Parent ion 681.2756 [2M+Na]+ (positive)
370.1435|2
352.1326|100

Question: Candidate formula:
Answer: C19H20FNO3
Question: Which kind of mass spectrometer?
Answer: Bruker timsTOF Pro 2
Question: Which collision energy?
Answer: 20/40/60 eV combined
Question: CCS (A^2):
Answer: 275.9
